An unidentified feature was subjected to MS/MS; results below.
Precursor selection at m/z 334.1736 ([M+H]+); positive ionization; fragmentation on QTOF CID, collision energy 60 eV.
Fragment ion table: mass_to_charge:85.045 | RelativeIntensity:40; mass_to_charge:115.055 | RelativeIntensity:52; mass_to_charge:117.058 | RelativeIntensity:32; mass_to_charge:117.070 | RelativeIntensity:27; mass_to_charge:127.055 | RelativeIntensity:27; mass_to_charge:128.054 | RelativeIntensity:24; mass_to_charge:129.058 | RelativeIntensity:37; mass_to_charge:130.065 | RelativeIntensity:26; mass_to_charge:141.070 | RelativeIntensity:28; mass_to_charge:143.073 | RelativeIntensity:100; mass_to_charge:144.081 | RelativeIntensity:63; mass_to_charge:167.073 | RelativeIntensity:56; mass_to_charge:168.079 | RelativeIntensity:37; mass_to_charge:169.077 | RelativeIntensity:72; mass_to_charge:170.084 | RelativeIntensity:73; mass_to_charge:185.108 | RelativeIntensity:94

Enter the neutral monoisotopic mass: 333.1653. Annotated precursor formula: C18H22F2N3O+. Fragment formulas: 185.108 C12H13N2+; 170.084 C11H10N2+; 169.077 C11H9N2+; 144.081 C10H10N+; 143.073 C10H9N+. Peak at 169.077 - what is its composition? C11H9N2+. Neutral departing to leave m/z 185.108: C6H9F2NO. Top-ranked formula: C18H21F2N3O. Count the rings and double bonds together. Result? 9. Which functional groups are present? amide; benzene ring; pyrazole. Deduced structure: Cc1cc(C)n(-c2ccccc2CNC(=O)C2CCC(F)(F)C2)n1.
